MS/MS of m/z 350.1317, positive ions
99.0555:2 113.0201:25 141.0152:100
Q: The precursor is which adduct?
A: [M+H]+
Q: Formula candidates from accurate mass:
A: C17H17F2N3O3 (+1.8 ppm), C13H21F5NO2P (+4.1 ppm), C22H17F2NO (-9.7 ppm); 77 CHNOPSFCl formulas within 10 ppm
Q: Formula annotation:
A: C17H17F2N3O3
Q: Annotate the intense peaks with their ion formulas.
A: 141.0152 C7H3F2O+; 113.0201 C6H3F2+
Q: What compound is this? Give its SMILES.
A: Cc1cc(NC(=O)C2CCN(C(=O)c3c(F)cccc3F)CC2)no1
Q: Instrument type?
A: Bruker timsTOF Pro 2
Q: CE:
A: 60 eV
Q: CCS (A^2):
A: 172.4
